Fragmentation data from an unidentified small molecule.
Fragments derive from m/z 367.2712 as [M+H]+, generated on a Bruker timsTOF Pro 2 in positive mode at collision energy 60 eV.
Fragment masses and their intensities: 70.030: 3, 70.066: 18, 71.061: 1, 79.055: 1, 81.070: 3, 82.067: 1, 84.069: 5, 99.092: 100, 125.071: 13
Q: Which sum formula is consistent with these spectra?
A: C19H34N4O3
Q: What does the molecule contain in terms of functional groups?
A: amide, tertiary amine, urea, piperazine
Q: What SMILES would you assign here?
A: CC(C)CC1OCCCC1NC(=O)N1CCN(CC(=O)NC2CC2)CC1
